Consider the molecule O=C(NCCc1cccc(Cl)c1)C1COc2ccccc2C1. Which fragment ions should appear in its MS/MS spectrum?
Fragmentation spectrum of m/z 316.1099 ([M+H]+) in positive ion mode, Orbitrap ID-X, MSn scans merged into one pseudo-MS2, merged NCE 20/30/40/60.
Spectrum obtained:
+++, above 30% of base peak: 133.0646 [C9H9O+] 139.0307 [C8H8Cl+] 156.0572 [C8H11ClN+] 105.0696 [C8H9+] 103.0540 [C8H7+] 95.0490 [C6H7O+]
++, 5-30%: 79.0540 [C6H7+] 316.1097 [C18H19ClNO2+]
